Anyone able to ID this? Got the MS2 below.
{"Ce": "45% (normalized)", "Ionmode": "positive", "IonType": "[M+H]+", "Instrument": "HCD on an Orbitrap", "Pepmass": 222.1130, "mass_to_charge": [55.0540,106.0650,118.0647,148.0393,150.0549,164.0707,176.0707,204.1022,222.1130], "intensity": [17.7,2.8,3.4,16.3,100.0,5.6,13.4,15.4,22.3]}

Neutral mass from [M+H]+: 222.1130 - 1.0073 = 221.1057 Da.
Formula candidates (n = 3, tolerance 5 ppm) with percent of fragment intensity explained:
C12H15NO3 +2.4 ppm, 98%
C9H16FNO4 -2.8 ppm, 10%
C10H17F2NS +3.4 ppm, 10%
The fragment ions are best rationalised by C12H15NO3 (delta +2.4 ppm, RDBE 6).
Consistent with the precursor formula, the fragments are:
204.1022 C12H14NO2+, loss of water (H2O)
176.0707 C10H10NO2+, loss of C2H6O
164.0707 C9H10NO2+, loss of C3H6O
150.0549 C8H8NO2+, loss of C4H8O
148.0393 C8H6NO2+, loss of C4H10O
118.0647 C8H8N+, loss of C4H8O3
55.0540 C4H7+, loss of C8H9NO3
Our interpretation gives 4-(4-hydroxypiperidin-1-yl)benzoic acid (C12H15NO3): c1cc(C(=O)O)ccc1N1CCC(O)CC1
